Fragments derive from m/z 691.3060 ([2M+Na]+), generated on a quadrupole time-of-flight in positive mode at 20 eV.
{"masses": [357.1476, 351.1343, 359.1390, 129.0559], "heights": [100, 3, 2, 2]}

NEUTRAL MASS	334.1576
FORMULA	C15H22N6OS
FRAGMENTS	357.1476 C15H22N6NaOS+
SMILES	CCC(NC(=O)NC1CCCn2nc(C)nc21)c1nc(C)cs1
